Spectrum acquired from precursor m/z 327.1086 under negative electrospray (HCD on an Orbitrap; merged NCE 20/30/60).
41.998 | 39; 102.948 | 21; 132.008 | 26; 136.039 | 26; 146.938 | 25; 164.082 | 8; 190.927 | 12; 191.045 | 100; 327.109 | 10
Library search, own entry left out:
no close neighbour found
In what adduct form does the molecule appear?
[M-H]-
Neutral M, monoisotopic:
328.1172
Elemental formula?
C16H16N4O4
Which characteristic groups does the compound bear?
urea, benzene ring
Structure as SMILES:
O=C(Nc1ccc2c(c1)OCO2)N1CC(c2nc(C3CC3)no2)C1
